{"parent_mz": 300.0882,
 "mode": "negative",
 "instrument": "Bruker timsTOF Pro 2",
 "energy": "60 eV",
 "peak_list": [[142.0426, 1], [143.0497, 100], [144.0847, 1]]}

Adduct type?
[M-H]-
Give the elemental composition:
C16H15NO5
Fragment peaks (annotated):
143.0497 C10H7O-
From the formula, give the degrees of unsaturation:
10
Structure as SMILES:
O=C(O)C1COCCN1C(=O)c1cccc(-c2ccoc2)c1
